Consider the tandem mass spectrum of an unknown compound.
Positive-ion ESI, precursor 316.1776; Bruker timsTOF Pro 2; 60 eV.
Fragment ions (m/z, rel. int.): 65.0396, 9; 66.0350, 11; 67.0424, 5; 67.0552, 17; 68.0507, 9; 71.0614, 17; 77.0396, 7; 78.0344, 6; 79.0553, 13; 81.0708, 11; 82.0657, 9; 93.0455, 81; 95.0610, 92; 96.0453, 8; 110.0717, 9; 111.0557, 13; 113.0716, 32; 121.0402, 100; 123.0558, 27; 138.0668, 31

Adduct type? [M+H]+
If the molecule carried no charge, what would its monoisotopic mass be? 315.1695
What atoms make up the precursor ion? C16H22N5O2+
Can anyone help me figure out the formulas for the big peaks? 121.0402 C6H5N2O+, 95.0610 C5H7N2+, 93.0455 C5H5N2+
Give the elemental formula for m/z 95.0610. C5H7N2+
Seeing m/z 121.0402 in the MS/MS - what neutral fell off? C10H17N3O
What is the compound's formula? C16H21N5O2
How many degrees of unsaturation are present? 9
Which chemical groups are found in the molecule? amide
Which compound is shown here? N-[(1S,3R)-3-[(5-ethyl-1,3,4-oxadiazol-2-yl)methyl]cyclopentyl]-3-methylpyridazine-4-carboxamide
Annotated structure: C1CC(Cc2nnc(CC)o2)CC1NC(=O)c1ccnnc1C
